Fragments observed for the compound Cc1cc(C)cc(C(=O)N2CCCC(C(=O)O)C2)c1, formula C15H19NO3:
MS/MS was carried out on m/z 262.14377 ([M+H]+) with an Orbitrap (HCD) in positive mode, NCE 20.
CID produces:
mz,intensity,formula
262.14337,21,C15H20NO3+
244.13281,7,C15H18NO2+
133.06457,100,C9H9O+
112.07540,6,C6H10NO+
84.08050,2,C5H10N+
